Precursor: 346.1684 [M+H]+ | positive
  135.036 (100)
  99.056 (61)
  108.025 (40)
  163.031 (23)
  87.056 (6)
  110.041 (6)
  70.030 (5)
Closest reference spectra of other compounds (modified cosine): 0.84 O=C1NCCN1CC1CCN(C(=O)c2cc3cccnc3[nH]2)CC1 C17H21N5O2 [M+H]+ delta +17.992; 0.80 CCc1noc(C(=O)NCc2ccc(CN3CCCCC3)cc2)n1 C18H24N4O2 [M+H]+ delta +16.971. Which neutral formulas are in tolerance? C14H21F2N5O3 (-0.4 ppm), C16H27NO5S (+0.4 ppm), C16H25ClFN3O2 (-2.3 ppm), C17H20FN5O2 (+3.0 ppm), C14H24ClF4N3 (+4.7 ppm); 47 CHNOPSFCl formulas within 10 ppm. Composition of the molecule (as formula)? C17H20FN5O2. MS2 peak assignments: 163.031 C8H4FN2O+; 135.036 C7H4FN2+; 99.056 C4H7N2O+; 87.056 C3H7N2O+; 70.030 C3H4NO+. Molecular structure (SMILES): O=C1NCCN1CC1CCN(C(=O)c2ncc3c(F)cccn23)CC1. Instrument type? Bruker timsTOF Pro 2. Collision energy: 60 eV. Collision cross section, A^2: 176.0.
